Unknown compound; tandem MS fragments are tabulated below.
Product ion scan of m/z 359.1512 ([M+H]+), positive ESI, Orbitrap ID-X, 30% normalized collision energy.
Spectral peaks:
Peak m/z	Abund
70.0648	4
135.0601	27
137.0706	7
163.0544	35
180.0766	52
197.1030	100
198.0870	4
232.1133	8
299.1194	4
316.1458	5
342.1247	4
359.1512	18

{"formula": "C18H19FN4O3", "smiles": "O=C(CC=Cc1ccccc1F)NC1CCN(c2cc(=O)[nH]c(=O)[nH]2)C1"}
